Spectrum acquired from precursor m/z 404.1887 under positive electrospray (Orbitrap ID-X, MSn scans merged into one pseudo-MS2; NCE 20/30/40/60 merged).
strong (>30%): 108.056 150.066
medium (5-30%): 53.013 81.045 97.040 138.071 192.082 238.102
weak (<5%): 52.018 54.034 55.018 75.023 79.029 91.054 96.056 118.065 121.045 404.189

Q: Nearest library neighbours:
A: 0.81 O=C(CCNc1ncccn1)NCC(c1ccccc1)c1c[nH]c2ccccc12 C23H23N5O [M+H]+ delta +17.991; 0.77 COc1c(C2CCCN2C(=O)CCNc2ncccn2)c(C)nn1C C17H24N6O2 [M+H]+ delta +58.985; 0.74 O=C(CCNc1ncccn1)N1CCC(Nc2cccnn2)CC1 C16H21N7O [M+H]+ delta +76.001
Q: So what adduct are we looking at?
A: [M+H]+
Q: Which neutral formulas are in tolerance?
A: C17H27ClF5N3 (+0.1 ppm), C22H29NO4S (-0.8 ppm), C23H22FN5O (+1.5 ppm), C17H29F4NO3S (+2.5 ppm), C16H34ClNO6S (+4.7 ppm); 49 CHNOPSFCl formulas within 5 ppm
Q: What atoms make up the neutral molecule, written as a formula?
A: C23H22FN5O
Q: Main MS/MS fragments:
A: 150.066 C7H8N3O+; 108.056 C5H6N3+; 97.040 C4H5N2O+
Q: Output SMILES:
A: N(CCC(=O)NCC(c1ccc(F)cc1)c1c[nH]c2ccccc12)c1ncccn1
Q: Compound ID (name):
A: N-(2-(4-fluorophenyl)-2-(1H-indol-3-yl)ethyl)-3-(2-pyrimidinylamino)propanamide
